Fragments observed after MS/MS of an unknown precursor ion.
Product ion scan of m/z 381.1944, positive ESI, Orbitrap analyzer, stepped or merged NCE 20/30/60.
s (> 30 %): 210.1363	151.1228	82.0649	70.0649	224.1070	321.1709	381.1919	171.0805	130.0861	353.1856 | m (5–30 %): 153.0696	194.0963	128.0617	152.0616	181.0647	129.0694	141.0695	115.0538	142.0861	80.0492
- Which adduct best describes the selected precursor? [M+NH4]+
- Mass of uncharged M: 363.1617
- What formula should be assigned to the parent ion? C18H29N4O3S+
- List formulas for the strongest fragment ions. 82.0649 C5H8N+
- Fragment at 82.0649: C5H8N+
- What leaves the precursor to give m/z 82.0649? C13H21N3O3S
- Which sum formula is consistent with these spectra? C18H25N3O3S
- In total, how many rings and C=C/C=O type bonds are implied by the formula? 8
- Substructures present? amide; benzene ring; pyrazole
- Please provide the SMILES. Cc1ccccc1-n1ncc(C(=O)N(C)CC(C)(C)S(C)(=O)=O)c1C
